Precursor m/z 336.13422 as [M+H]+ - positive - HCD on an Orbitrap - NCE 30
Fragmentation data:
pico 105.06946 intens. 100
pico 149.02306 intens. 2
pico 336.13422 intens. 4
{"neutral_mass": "335.1270", "formula": "C19H17N3O3", "fragments": "105.06946 C8H9+", "smiles": "Cc1ccccc1Cn1ccc(NC(=O)c2ccc3c(c2)OCO3)n1"}
